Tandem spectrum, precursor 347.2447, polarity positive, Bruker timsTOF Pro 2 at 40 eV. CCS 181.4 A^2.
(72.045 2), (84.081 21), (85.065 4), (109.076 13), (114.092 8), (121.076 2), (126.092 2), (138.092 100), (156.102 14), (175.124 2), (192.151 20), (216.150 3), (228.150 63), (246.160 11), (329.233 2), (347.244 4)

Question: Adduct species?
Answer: [M+H]+
Question: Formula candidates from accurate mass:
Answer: C19H30N4O2 (+1.6 ppm), C9H28F2N10O2 (+2.7 ppm), C17H29F3N4 (+8.6 ppm); 17 CHNOPSFCl formulas within 10 ppm
Question: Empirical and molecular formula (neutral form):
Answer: C19H30N4O2
Question: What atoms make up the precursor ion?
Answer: C19H31N4O2+
Question: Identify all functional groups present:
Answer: amide; pyridine; pyrrolidine
Question: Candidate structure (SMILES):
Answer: Cc1cccc(NCC2CCCN2C(=O)CCNC(=O)C(C)(C)C)n1
